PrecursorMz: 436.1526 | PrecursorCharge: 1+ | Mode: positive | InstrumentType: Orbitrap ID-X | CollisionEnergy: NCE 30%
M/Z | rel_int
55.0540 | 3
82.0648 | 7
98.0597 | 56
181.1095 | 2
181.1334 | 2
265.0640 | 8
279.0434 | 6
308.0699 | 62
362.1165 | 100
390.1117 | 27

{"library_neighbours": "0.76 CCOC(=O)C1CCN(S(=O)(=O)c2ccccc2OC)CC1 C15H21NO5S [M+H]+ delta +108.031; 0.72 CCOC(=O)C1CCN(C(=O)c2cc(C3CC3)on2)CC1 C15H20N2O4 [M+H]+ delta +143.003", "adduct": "[M+H]+", "candidate_formulas": "C14H28Cl2FN5O5 (+0.4 ppm), C20H25N3O6S (-2.5 ppm), C19H23FN5O4P (-4.2 ppm); 97 CHNOPSFCl formulas within 5 ppm", "formula": "C20H25N3O6S", "fragments": "390.1117 C18H20N3O5S+, 362.1165 C17H20N3O4S+, 308.0699 C13H14N3O4S+, 279.0434 C12H11N2O4S+, 265.0640 C12H13N2O3S+, 98.0597 C5H8NO+, 82.0648 C5H8N+", "smiles": "CCOC(=O)C1CCN(S(=O)(=O)c2ccc3onc(C(=O)N4CCCC4)c3c2)CC1", "name": "ETHYL 1-{[3-(PYRROLIDINE-1-CARBONYL)-1,2-BENZOXAZOL-5-YL]SULFONYL}PIPERIDINE-4-CARBOXYLATE"}
